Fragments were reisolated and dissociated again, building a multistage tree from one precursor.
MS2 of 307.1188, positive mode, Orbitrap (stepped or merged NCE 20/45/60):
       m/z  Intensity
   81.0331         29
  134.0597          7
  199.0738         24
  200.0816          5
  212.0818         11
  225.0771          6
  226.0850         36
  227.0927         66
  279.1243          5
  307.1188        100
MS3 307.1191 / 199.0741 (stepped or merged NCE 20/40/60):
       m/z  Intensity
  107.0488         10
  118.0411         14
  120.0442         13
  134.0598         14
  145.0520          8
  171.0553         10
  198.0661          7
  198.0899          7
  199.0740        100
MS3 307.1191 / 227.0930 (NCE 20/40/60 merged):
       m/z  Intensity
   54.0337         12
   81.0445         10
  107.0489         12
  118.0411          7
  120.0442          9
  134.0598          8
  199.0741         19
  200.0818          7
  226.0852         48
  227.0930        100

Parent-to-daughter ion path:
C17H15N4O2+, minus C5H4O gives C12H11N4O+
Q: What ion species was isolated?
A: [M+H]+
Q: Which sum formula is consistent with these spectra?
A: C17H14N4O2
Q: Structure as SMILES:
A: Oc1ccc(-c2cnc3ccc(NCc4ccco4)nn23)cc1
Q: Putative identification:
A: IRAK inhibitor 2
